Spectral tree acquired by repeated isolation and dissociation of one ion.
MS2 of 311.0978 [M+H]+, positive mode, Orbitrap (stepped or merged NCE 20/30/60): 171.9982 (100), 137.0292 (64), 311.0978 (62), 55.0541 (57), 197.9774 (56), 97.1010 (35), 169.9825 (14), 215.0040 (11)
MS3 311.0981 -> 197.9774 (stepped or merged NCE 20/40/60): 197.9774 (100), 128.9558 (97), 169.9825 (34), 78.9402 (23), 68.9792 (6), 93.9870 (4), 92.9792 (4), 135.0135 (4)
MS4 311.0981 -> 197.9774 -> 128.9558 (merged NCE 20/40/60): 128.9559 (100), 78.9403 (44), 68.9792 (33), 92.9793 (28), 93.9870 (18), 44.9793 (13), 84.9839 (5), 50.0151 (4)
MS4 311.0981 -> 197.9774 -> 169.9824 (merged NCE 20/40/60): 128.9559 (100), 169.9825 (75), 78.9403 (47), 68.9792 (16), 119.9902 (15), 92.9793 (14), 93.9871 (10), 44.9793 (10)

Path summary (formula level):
C15H20ClN2OS+ -(C7H15N)-> C8H5ClNOS+ -(CO)-> C7H5ClNS+
Top-ranked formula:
C15H19ClN2OS
Resolved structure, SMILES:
Cn1c(C(=O)NC2CCCCCC2)cc2sc(Cl)cc21
